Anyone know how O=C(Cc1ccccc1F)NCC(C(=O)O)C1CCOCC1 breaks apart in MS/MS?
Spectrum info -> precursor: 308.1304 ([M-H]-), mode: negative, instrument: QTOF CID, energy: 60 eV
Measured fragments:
m/z 89.040 [48] [C7H5-] 89.046 [20] 109.046 [1000] [C7H6F-] 111.083 [30] [C7H11O-] 131.039 [34] 132.045 [185] [C8H6NO-] 143.072 [147] [C7H11O3-] 172.099 [289] [C8H14NO3-]
CCS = 173.8
